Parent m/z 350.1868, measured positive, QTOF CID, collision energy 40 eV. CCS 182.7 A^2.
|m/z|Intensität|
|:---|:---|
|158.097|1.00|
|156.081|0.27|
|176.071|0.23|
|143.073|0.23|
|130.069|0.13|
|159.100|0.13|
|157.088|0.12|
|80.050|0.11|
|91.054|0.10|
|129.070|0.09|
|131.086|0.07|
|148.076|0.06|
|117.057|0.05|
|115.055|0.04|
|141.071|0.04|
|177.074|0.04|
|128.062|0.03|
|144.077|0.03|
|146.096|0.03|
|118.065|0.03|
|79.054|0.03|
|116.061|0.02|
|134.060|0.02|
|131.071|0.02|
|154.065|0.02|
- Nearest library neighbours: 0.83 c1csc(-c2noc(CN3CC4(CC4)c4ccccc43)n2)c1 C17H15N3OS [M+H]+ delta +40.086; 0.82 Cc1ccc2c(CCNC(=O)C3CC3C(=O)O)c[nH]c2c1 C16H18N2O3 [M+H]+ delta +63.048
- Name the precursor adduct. [M+H]+
- Molecule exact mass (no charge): 349.1790
- Provide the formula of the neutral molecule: C21H23N3O2
- Give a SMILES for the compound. C(NC(=O)c1ccc(C)c(NC(C)=O)c1)c1cccc(N2CC=CC2)c1
- What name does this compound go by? N-{[3-(2,5-dihydro-1H-pyrrol-1-yl)phenyl]methyl}-3-acetamido-4-methylbenzamide
